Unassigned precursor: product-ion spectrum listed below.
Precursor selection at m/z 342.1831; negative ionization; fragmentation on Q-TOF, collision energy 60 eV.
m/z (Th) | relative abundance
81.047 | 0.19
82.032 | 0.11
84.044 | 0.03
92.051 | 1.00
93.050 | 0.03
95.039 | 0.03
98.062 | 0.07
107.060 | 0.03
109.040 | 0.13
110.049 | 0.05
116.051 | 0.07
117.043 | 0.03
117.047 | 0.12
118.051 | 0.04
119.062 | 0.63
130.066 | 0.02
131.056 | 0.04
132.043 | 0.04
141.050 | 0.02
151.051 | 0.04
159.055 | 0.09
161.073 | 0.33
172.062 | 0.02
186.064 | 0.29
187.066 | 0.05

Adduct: [M-H]-
Fragments: 161.073 C9H9N2O-; 159.055 C9H7N2O-; 151.051 C7H7N2O2-; 110.049 C5H6N2O-; 109.040 C5H5N2O-; 98.062 C5H8NO-; 92.051 C6H6N-; 81.047 C4H5N2-
Formula: C19H25N3O3
Rdbe: 9
Groups: amide, alcohol, benzene ring, pyrazole
Smiles: Cn1c(CNC(=O)CC2(O)CCCCC2)cc(=O)n1-c1ccccc1
